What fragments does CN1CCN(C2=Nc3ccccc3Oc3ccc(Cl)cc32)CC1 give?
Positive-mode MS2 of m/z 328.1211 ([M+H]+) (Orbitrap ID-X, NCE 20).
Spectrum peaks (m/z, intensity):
328.1210 100 C18H19ClN3O+
297.0788 3 C17H14ClN2O+
271.0634 76 C15H12ClN2O+
84.0807 16 C5H10N+
